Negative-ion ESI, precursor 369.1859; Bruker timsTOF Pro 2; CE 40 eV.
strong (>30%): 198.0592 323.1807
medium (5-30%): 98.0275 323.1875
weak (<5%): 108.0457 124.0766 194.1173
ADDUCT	[M+HCOO]-
NEUTRAL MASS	324.1871
PRECURSOR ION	C18H29N2O4S-
FRAGMENTS	323.1807 C17H27N2O2S-, 198.0592 C9H12NO2S-
NEUTRAL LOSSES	CH2O2 (formic acid from the adduct) to 323.1807
FORMULA	C17H28N2O2S
RDBE	5
GROUPS	amide, lactam, thioether
SMILES	O=C(NC1CCSCC1)C1CC(=O)N(C2CCCCCC2)C1
